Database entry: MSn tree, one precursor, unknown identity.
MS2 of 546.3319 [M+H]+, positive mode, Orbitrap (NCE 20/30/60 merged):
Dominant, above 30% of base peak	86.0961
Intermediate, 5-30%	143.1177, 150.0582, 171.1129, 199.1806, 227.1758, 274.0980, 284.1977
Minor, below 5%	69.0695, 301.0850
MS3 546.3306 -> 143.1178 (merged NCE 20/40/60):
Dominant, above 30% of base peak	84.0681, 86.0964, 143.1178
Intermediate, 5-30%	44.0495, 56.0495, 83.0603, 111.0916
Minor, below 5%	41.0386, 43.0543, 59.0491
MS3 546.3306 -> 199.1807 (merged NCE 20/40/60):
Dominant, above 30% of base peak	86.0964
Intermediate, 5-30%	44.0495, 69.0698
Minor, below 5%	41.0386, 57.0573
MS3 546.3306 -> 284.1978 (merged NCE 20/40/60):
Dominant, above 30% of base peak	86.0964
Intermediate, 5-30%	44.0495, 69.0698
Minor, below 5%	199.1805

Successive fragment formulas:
C25H48N5O6S+ -(C18H33N3O5S)-> C7H15N2O+
C25H48N5O6S+ -(C14H25N3O5S)-> C11H23N2O+
C25H48N5O6S+ -(C11H22N2O3S)-> C14H26N3O3+
Predicted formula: C25H47N5O6S. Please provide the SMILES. CCC(C)C(N)C(=O)NC(C(=O)NCC(=O)NC(CC(C)C)C(=O)NC(CCSC)C(=O)O)C(C)CC.
